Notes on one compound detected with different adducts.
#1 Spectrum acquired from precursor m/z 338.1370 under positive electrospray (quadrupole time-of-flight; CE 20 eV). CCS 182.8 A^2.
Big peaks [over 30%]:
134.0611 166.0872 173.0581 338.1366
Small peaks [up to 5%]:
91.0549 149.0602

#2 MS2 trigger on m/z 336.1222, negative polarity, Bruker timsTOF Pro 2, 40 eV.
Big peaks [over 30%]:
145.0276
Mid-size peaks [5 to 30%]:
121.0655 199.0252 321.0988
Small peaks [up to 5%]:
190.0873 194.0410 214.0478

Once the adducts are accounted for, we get 337.1297 from 338.1370 as [M+H]+, 337.1295 from 336.1222 as [M-H]-.
- What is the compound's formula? C18H18F3NO2
- What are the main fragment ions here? from the [M+H]+ precursor, 173.0581 C9H8F3+; 166.0872 C9H12NO2+
- Elucidated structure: COCc1cccc(C(=O)NC(C)c2ccc(C(F)(F)F)cc2)c1
